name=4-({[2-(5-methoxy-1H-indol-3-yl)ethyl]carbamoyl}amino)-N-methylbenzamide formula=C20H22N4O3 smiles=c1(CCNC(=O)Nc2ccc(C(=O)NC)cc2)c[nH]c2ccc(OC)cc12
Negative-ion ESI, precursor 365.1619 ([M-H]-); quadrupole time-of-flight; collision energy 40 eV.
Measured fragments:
s > 30 % | 92.0512 [C6H6N-]	149.0722 [C8H9N2O-]	174.0800 [C10H10N2O-]
m 5–30 % | 144.0453 [C9H6NO-]	189.1034 [C11H13N2O-]
CCS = 184.3
